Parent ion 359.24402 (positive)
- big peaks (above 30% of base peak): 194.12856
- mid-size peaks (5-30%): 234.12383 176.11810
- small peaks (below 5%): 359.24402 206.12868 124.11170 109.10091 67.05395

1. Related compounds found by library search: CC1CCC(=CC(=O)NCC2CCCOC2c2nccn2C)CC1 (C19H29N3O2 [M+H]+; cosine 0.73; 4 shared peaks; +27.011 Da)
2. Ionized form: [M+H]+
3. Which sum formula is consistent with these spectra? C20H30N4O2
4. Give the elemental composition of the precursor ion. C20H31N4O2+
5. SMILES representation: Cc1cc(=O)n(CC(=O)NCCC2=CCCCC2)c(N2CCCCC2)n1
6. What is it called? N-[2-(CYCLOHEX-1-EN-1-YL)ETHYL]-2-[4-METHYL-6-OXO-2-(PIPERIDIN-1-YL)-1,6-DIHYDROPYRIMIDIN-1-YL]ACETAMIDE
7. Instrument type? Orbitrap ID-X
8. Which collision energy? NCE 45%
